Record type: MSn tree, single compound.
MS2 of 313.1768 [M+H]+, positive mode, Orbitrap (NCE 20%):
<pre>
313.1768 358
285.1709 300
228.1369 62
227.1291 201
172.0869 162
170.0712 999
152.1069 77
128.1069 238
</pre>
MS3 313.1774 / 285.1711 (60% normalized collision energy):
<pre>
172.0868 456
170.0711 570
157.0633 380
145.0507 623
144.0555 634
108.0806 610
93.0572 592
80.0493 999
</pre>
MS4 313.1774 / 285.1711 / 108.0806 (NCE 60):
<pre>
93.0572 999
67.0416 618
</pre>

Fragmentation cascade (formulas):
C16H21N6O+, minus N2 gives C16H21N4O+, minus C9H11N3O gives C7H10N+
Question: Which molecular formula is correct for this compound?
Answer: C16H20N6O
Question: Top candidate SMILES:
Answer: C1(C)CN(Cc2cn(-c3ccc4nc[nH]c4c3)nn2)CC(C)O1
